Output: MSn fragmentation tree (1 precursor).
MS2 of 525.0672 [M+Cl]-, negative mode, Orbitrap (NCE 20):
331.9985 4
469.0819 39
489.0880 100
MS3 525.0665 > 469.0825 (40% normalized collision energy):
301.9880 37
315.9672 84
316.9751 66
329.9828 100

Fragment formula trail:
C23H21Cl3FN4O3- -(ClFH2)-> C23H19Cl2N4O3-
1. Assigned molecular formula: C23H21Cl2FN4O3
2. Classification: Diazanaphthalenes / Benzodiazines
3. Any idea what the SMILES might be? C=CC(=O)N1CCC(Oc2cc3c(Nc4ccc(Cl)c(Cl)c4F)ncnc3cc2OC)CC1
4. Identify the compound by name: Poziotinib
